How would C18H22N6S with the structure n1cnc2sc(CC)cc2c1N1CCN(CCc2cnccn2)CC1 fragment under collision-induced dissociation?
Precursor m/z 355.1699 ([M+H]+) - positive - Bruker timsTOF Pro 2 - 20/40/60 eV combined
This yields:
Big peaks [over 30%]	206.075 232.091 261.117 355.170
Mid-size peaks [5 to 30%]	82.066 163.032 180.059 191.051 217.067
Ion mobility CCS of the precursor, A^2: 190.6
